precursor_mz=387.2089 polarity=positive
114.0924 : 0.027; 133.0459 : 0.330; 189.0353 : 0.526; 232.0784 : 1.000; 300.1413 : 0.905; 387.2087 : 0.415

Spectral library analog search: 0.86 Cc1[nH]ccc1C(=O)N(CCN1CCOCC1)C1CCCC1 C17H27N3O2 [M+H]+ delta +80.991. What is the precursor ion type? [M+H]+. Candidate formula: C22H27FN2O3. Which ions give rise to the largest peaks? 300.1413 C18H19FNO2+, 232.0784 C13H11FNO2+, 189.0353 C11H6FO2+, 133.0459 C9H6F+. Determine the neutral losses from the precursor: C4H9NO (morpholine) to 300.1413. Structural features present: amide, tertiary amine, benzene ring, morpholine, furan, aryl fluoride. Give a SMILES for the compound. O=C(c1ccc(-c2ccc(F)cc2)o1)N(CCN1CCOCC1)C1CCCC1. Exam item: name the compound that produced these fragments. N-cyclopentyl-5-(4-fluorophenyl)-N-[2-(morpholin-4-yl)ethyl]furan-2-carboxamide. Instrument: Bruker timsTOF Pro 2. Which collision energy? 20/40/60 eV combined. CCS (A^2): 196.1.
